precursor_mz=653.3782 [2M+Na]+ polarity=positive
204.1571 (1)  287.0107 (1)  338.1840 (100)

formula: C18H25N3O2
fragments: 338.1840 C18H25N3NaO2+
instrument: Bruker timsTOF Pro 2
collision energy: 60 eV
ccs: 256.0
